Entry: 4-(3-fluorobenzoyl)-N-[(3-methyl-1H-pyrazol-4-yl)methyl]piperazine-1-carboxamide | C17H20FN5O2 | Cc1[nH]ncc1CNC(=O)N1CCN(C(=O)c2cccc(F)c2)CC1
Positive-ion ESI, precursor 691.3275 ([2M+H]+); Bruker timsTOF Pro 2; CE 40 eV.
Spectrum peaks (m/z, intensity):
1) 95.0613,"100"
2) 83.0624,"10" "C4H7N2+"
3) 264.1133,"7"
Ion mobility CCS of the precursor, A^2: 241.9
